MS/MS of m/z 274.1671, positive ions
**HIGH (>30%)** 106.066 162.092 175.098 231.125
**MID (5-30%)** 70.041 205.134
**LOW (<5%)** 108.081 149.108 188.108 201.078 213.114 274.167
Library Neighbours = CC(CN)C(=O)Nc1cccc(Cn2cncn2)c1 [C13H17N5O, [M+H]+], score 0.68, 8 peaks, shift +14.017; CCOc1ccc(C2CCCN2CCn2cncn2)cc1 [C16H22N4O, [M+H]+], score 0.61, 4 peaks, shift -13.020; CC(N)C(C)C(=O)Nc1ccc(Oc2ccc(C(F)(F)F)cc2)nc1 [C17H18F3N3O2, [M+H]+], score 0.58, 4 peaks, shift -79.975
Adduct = [M+H]+
Neutral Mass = 273.1590
Formula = C14H19N5O
Smiles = n1cnn(Cc2cccc(NC(=O)C(C)C(C)N)c2)c1
Instrument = Bruker timsTOF Pro 2
Collision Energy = 20 eV
